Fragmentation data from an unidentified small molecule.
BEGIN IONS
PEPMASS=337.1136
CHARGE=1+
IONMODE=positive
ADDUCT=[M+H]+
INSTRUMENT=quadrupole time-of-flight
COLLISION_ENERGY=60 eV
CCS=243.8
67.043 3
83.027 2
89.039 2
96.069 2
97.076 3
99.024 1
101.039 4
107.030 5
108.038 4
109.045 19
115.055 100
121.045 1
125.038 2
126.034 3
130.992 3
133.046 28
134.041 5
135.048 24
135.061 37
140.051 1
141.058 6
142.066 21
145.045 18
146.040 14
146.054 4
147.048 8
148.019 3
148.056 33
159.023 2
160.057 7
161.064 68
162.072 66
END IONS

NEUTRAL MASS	336.1056
PRECURSOR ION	C15H18FN4O2S+
FRAGMENTS	162.072 C10H9FN+, 148.056 C9H7FN+, 115.055 C9H7+
DIAGNOSTIC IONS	109.045 = fluorobenzyl
FORMULA	C15H17FN4O2S
RDBE	9
GROUPS	sulfonamide, benzene ring, indole, pyrazole, aryl fluoride
SMILES	CCn1cc(S(=O)(=O)NCCc2c[nH]c3ccc(F)cc23)cn1
NAME	1-ethyl-N-[2-(5-fluoro-1H-indol-3-yl)ethyl]-1H-pyrazole-4-sulfonamide
